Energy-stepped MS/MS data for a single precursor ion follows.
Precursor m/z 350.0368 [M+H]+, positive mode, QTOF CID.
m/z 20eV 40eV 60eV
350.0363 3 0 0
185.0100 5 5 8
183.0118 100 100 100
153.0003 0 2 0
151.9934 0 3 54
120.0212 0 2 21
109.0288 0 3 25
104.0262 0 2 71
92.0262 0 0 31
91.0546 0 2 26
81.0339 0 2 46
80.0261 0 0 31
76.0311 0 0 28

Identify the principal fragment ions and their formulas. 183.0118 C8H7O3S+; 76.0311 C6H4+. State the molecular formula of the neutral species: C15H12ClN3O3S. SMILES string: CS(=O)(=O)c1ccccc1C(=O)Nc1nc2ccc(Cl)cc2[nH]1.
